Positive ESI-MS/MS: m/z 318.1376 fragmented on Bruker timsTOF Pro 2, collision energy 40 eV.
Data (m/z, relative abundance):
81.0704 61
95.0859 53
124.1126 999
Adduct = [M+H]+
Neutral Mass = 317.1295
Precursor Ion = C17H21ClN3O+
Fragments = 124.1126 C8H14N+; 95.0859 C7H11+; 81.0704 C6H9+
Formula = C17H20ClN3O
Smiles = N#Cc1ccc(NC(=O)CCN2CC3CCCC3C2)cc1Cl
